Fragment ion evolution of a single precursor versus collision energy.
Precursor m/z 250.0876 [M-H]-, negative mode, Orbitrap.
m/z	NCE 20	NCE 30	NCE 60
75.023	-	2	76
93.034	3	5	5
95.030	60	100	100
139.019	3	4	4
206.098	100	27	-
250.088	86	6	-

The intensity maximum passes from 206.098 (C12H13FNO-) at low energy to 95.030 (C6H4F-) at high energy.
- What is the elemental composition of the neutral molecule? C13H14FNO3
- Can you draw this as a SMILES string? O=C(O)C1CCCN(C(=O)c2ccccc2F)C1
